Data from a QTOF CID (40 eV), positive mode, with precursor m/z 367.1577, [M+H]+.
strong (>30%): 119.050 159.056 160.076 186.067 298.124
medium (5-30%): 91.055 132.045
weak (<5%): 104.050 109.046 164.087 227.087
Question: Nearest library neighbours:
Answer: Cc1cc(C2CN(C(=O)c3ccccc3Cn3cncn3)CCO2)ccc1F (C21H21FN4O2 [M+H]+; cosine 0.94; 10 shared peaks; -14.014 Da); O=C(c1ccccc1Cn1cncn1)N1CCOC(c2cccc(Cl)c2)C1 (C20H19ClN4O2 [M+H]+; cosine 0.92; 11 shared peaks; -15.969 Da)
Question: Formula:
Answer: C20H19FN4O2
Question: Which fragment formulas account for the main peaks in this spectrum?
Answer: 298.124 C18H17FNO2+, 186.067 C10H8N3O+, 160.076 C10H10NO+
Question: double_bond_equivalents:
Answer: 13
Question: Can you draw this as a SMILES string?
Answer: C1C(c2ccccc2F)OCCN1C(=O)c1ccccc1Cn1cncn1
